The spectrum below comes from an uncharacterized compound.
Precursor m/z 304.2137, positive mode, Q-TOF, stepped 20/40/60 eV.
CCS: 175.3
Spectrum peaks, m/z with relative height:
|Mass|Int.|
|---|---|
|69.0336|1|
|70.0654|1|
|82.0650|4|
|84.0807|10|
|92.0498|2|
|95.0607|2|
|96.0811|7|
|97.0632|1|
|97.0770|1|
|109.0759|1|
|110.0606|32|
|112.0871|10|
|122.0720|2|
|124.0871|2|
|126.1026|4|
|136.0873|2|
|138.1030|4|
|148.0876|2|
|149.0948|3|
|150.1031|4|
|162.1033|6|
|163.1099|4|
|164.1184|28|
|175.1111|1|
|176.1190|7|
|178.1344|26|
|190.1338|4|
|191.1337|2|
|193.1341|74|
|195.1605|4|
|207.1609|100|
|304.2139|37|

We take [M+H]+, so the intact neutral weighs 304.2137 - 1.0073 = 303.2064 Da.
Q: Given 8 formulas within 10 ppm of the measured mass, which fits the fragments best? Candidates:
C16H25N5O +1.7 ppm, 99%
C14H30N3O2P -3.8 ppm, 53%
C15H29NO5 +6.1 ppm, 42%
Selected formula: C16H25N5O (error +1.7 ppm, RDBE 7).
Which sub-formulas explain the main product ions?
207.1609 C11H19N4+, loss of C5H7NO
193.1341 C11H17N2O+, loss of C5H9N3
178.1344 C10H16N3+, loss of C6H10N2O
164.1184 C9H14N3+, loss of C7H12N2O
112.0871 C5H10N3+, loss of C11H16N2O
110.0606 C6H8NO+, loss of C10H18N4
84.0807 C5H10N+, loss of C11H16N4O; tetrahydropyridinium (piperidine type)
Pieces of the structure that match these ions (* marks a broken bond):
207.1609 *CN1CCCCC1c1n[nH]c(C(C)C)n1
193.1341 *C1CCCCN1Cc1nc(C)c(C)o1
178.1344 *CCCCC(*)c1n[nH]c(C(C)C)n1
164.1184 *CCCC(*)c1n[nH]c(C(C)C)n1
The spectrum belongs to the C16H25N5O compound Cc1nc(CN2CCCCC2c2n[nH]c(C(C)C)n2)oc1C.
